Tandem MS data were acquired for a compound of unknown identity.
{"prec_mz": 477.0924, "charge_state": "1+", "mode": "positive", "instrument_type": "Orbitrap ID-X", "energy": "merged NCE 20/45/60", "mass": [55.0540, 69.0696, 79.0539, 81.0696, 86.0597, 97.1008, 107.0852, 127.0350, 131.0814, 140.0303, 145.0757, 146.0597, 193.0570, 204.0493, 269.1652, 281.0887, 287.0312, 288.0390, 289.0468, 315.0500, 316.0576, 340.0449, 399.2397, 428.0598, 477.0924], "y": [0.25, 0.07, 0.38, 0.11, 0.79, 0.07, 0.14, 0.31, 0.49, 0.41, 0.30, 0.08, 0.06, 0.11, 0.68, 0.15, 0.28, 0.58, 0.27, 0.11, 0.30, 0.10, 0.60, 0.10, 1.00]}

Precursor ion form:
[M+H]+
Exact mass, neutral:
476.0852
Give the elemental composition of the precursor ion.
C25H16ClF2N4O2+
Note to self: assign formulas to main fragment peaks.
428.0598 C24H12ClFN3O2+; 340.0449 C18H9ClF2N3+; 140.0303 C7H4F2N+; 79.0539 C6H7+
Determine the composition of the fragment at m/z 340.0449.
C18H9ClF2N3+
Loss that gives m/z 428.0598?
CH4FN
Determine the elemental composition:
C25H15ClF2N4O2
Calc. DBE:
19
Any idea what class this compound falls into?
Benzazepines
Groups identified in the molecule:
carboxylic acid; aniline nitrogen; benzene ring; pyrimidine; aryl fluoride; aryl chloride
Top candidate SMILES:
O=C(O)c1ccc(Nc2ncc3c(n2)-c2ccc(Cl)cc2C(c2c(F)cccc2F)=NC3)cc1
